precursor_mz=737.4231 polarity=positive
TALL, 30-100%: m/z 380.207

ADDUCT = [2M+Na]+
FORMULA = C19H27N5O2
FRAGMENTS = 380.207 C19H27N5NaO2+
INSTRUMENT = Bruker timsTOF Pro 2
COLLISION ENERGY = 20/40/60 eV combined
CCS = 271.9
